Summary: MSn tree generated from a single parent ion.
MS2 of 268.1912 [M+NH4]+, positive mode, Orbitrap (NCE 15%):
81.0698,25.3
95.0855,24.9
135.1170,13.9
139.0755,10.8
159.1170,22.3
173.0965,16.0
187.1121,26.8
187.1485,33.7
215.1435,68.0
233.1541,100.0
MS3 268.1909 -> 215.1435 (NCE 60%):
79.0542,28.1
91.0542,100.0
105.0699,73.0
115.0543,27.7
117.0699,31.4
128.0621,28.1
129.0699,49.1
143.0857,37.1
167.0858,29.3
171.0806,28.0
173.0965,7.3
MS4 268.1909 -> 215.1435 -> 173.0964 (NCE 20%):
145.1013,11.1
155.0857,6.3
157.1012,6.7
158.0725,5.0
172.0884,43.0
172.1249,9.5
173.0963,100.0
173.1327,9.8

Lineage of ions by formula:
C15H26NO3+ -(H7NO2)-> C15H19O+ -(C3H6)-> C12H13O+
{"formula": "C15H22O3", "smiles": "C(CCC(C)(O)C=C)=C(C)C1CC=C(C)C(=O)O1"}
